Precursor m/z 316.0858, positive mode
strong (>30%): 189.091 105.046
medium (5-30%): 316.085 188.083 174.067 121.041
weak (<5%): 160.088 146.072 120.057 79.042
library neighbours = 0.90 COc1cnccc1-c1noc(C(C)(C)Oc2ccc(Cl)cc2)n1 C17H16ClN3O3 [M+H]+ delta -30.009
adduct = [M+H]+
neutral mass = 315.0775
candidate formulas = C9H13F4N5OS (+2.6 ppm), C16H14ClN3O2 (+3.4 ppm), C10H14F4N3O2P (+8.1 ppm); 54 CHNOPSFCl formulas within 10 ppm
formula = C16H14ClN3O2
fragments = 188.083 C10H10N3O+; 174.067 C9H8N3O+; 160.088 C9H10N3+
smiles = CC(C)(Oc1ccc(Cl)cc1)c1nc(-c2ccncc2)no1
instrument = Bruker timsTOF Pro 2
collision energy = stepped 20/40/60 eV
